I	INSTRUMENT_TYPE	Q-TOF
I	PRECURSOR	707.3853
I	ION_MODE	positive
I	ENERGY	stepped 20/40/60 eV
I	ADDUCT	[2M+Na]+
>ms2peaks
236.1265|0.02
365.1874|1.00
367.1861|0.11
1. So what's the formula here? C17H30N2O3S
2. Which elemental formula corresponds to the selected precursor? C34H60N4NaO6S2+
3. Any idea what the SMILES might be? CCC(C)C(=O)N1CCCC(C(=O)N2CCS(=O)C(C)C2C)C1
4. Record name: 2,3-dimethyl-4-[1-(2-methylbutanoyl)piperidine-3-carbonyl]-1lambda4-thiomorpholin-1-one
